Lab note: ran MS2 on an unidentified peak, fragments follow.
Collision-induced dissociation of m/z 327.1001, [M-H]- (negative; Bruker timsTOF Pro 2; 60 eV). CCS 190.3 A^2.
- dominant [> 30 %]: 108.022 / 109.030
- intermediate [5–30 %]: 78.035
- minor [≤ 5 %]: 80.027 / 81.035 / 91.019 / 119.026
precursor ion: C17H15N2O5-
formula: C17H16N2O5
groups: carboxylic acid; amide; benzene ring; pyridine
smiles: CN(CC1COc2ccccc2O1)C(=O)c1ccc(C(=O)O)nc1
name: 5-{[(2,3-dihydro-1,4-benzodioxin-2-yl)methyl](methyl)carbamoyl}pyridine-2-carboxylic acid
